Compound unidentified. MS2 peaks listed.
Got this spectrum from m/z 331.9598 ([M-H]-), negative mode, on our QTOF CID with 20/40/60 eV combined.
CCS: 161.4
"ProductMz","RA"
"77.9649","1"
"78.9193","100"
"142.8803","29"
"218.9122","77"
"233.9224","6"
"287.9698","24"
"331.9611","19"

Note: [M-H]- assumed; M = 331.9598 + 1.0073 = 332.9671 Da.
Elemental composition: C11H12BrNO4S, +0.1 ppm, RDBE 6.
Main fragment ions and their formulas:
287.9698 C10H11BrNO2S-, loss of carbon dioxide (CO2)
233.9224 C6H5BrNO2S-, loss of C5H6O2
218.9122 C6H4BrO2S-, loss of C5H7NO2
78.9193 Br-, loss of C11H11NO4S; bromide
Q: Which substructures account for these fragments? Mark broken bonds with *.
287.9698 *C1CC(NS(=O)(=O)c2ccccc2Br)C1
233.9224 *NS(=O)(=O)c1ccccc1Br
218.9122 *S(=O)(=O)c1ccccc1Br
Our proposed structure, O=C(O)C1CC(NS(=O)(=O)c2ccccc2Br)C1, matches the formula C11H12BrNO4S.
Mirror-image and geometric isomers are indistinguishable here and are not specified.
